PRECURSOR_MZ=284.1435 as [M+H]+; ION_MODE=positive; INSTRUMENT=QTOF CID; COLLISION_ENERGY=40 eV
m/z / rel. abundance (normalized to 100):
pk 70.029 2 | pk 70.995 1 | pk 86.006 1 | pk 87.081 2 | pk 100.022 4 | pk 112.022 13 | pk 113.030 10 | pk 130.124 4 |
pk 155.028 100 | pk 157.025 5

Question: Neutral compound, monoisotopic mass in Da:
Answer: 283.1354
Question: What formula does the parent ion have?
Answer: C13H22N3O2S+
Question: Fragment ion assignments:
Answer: 155.028 C6H7N2OS+; 130.124 C7H16NO+; 113.030 C5H7NS+; 112.022 C5H6NS+; 100.022 C4H6NS+
Question: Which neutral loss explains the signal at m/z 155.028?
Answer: C7H15NO
Question: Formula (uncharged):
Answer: C13H21N3O2S
Question: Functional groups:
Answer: urea, morpholine, thiazole
Question: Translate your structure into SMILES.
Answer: CCC1(C)CN(C(=O)NCc2cnc(C)s2)CCO1
